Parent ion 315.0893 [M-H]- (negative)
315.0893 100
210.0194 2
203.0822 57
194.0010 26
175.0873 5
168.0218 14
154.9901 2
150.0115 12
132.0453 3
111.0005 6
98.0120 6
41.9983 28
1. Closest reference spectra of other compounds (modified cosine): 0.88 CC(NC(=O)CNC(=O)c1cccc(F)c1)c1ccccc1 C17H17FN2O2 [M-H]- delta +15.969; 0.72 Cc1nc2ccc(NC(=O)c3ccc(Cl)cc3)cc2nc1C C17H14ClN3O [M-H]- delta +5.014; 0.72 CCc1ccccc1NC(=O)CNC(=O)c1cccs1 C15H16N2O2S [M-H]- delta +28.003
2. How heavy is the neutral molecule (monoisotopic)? 316.0979
3. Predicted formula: C17H17ClN2O2
4. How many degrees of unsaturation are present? 10
5. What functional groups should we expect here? amide, benzene ring, aryl chloride
6. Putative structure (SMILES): CC(NC(=O)CNC(=O)c1cccc(Cl)c1)c1ccccc1
7. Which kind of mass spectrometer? Orbitrap ID-X, MSn scans merged into one pseudo-MS2
8. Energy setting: merged NCE 20/30/40/60
